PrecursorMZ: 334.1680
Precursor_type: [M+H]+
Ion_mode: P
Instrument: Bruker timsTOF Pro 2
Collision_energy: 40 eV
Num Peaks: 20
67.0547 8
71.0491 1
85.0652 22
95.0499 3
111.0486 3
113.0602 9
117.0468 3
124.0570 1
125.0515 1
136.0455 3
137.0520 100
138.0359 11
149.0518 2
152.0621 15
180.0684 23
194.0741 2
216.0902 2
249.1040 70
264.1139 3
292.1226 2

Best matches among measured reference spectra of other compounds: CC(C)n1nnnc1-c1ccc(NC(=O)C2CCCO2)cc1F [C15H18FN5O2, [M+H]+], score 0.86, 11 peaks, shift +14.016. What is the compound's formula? C16H20FN5O2. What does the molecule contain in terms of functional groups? amide; benzene ring; aryl fluoride. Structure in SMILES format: CC(C)n1nnnc1-c1ccc(NC(=O)C2CCCOC2)cc1F.
